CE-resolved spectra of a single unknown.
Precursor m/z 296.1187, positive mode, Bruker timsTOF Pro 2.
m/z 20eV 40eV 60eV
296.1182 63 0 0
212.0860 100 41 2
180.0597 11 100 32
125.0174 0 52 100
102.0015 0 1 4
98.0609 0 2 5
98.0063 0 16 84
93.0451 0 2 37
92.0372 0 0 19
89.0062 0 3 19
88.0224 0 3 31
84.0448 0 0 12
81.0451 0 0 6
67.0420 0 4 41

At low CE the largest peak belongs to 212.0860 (C9H14N3OS+); by high CE, 125.0174 (C5H5N2S+) is largest.
ADDUCT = [M+H]+
FRAGMENTS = 212.0860 C9H14N3OS+; 180.0597 C8H10N3S+; 125.0174 C5H5N2S+; 98.0063 C4H4NS+; 93.0451 C5H5N2+; 92.0372 C5H4N2+; 84.0448 C4H6NO+; 67.0420 C4H5N+
FORMULA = C12H17N5O2S
SMILES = CCc1nsc(N2CC(OC)CC2c2nnc(C)o2)n1
